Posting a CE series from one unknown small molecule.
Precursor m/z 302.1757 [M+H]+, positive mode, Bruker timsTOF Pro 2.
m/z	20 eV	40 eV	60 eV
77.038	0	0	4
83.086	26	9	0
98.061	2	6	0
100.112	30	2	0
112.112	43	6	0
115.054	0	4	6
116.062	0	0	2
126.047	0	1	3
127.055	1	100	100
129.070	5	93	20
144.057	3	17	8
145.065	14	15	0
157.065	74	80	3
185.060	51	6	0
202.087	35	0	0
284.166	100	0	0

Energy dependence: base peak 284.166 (C18H22NO2+) at low CE -> 127.055 (C10H7+) at high CE.
{"fragments": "284.166 C18H22NO2+, 202.087 C12H12NO2+, 185.060 C12H9O2+, 157.065 C11H9O+, 145.065 C10H9O+, 144.057 C10H8O+, 129.070 C10H9+, 127.055 C10H7+", "formula": "C18H23NO3", "smiles": "CC(C)CC(O)CNC(=O)COc1ccc2ccccc2c1"}
